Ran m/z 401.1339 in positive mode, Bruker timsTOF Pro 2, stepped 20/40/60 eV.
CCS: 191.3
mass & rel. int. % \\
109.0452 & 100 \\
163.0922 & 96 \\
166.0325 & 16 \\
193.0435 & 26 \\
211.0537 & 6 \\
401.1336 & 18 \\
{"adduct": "[M+H]+", "formula": "C21H21FN2O3S", "smiles": "Cc1sc2nc(COC(=O)C3(c4ccccc4F)CCCC3)[nH]c(=O)c2c1C"}
